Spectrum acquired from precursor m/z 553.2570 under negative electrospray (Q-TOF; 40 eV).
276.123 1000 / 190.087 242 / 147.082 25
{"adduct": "[2M-H]-", "neutral_mass": "277.1314", "formula": "C15H19NO4", "groups": "carboxylic acid, amide, benzene ring", "smiles": "Cc1cc2c(cc1C)OC(C(=O)NCC(C)C(=O)O)C2"}
